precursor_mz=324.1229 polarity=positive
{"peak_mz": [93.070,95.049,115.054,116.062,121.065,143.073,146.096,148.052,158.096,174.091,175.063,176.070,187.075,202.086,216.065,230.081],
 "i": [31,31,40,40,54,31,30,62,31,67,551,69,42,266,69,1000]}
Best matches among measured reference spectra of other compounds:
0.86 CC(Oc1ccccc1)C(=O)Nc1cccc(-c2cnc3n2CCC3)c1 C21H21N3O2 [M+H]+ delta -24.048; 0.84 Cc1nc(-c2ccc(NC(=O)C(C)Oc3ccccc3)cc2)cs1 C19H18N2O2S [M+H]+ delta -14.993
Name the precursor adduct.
[M+H]+
Formulas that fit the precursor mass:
C11H18F5NO4 (+0.1 ppm), C19H17NO4 (-0.4 ppm), C9H15F2N7O4 (+0.8 ppm), C14H26ClNOS2 (+3.7 ppm), C8H19F2N3O8 (+5.0 ppm); 28 CHNOPSFCl formulas within 5 ppm
Which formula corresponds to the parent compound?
C19H17NO4
Which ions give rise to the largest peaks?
230.081 C13H12NO3+, 216.065 C12H10NO3+, 202.086 C12H12NO2+, 176.070 C10H10NO2+, 175.063 C10H9NO2+
Which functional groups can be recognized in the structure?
amide, benzene ring
Elucidated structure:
Cc1cc(=O)oc2cc(NC(=O)C(C)Oc3ccccc3)ccc12
Which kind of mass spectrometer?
Orbitrap ID-X
CE:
NCE 60%
